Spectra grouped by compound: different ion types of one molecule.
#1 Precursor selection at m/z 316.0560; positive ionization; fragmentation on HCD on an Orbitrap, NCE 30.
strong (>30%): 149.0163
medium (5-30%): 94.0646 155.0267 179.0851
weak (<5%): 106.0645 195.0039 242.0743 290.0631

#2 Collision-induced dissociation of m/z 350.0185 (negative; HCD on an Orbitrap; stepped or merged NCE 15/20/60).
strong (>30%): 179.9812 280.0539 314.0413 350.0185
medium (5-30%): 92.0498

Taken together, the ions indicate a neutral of 315.0487 from 316.0560 as [M+H]+; 315.0491 from 350.0185 as [M+Cl]-.
- Candidate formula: C15H13N3OS2
- Assign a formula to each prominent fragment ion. from the [M+Cl]- precursor, 314.0413 C15H12N3OS2-, 92.0498 C6H6N-
- Any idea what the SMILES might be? c12ccc(CSCC(=O)Nc3ccccc3)cc1nsn2
